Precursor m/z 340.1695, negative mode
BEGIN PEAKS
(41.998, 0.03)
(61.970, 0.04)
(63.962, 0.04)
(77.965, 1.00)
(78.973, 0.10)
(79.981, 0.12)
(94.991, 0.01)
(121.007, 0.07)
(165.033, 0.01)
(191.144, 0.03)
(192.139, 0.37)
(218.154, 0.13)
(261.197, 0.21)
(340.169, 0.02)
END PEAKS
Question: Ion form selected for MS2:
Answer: [M-H]-
Question: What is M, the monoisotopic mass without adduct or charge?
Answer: 341.1773
Question: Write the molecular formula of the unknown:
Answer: C16H27N3O3S
Question: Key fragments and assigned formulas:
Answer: 261.197 C16H25N2O-; 218.154 C14H20NO-; 192.139 C12H18NO-; 79.981 H2NO2S-; 77.965 NO2S-
Question: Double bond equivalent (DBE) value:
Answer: 5
Question: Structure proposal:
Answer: CC12CC3CC(C1)CC(C(=O)N1CCN(S(N)(=O)=O)CC1)(C3)C2
Question: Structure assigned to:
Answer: 4-(3-methyladamantane-1-carbonyl)piperazine-1-sulfonamide
Question: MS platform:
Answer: Orbitrap ID-X
Question: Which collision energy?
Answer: 60% (normalized)
